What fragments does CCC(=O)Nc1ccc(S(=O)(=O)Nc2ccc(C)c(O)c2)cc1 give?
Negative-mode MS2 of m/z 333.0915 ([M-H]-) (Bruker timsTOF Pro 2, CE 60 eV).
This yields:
90.0341	34	C6H4N-
92.0505	29	C6H6N-
106.0531	10
107.0388	56	C6H5NO-
118.0281	16	C7H4NO-
121.0536	65	C7H7NO-
122.0606	100	C7H8NO-
122.0714	36
131.0515	12	C9H7O-
134.0268	35
147.0671	39
148.0773	44	C9H10NO-
162.0921	33
212.0928	9
275.0497	30	C13H11N2O3S-
Ion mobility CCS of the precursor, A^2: 180.8
